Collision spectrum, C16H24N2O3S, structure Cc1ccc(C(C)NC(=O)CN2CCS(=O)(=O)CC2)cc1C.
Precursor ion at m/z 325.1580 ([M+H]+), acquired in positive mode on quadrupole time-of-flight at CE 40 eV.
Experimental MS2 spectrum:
133.102 999 C10H13+ | 105.070 116 C8H9+ | 131.086 79 C10H11+ | 148.043 65 C5H10NO2S+ | 91.055 38 C7H7+ | 118.078 25 C9H10+ | 117.070 24 C9H9+ | 115.055 22 C9H7+
